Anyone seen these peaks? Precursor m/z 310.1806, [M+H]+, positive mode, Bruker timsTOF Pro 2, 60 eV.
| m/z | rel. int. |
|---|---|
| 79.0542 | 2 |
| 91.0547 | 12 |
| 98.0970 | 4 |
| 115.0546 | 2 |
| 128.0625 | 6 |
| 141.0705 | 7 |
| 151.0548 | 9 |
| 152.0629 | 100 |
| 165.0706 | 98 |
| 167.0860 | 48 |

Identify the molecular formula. C20H23NO2. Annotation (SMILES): O=C(C(c1ccccc1)c1ccccc1)N1CCCC(O)CC1. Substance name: 1-(4-hydroxyazepan-1-yl)-2,2-diphenylethan-1-one.
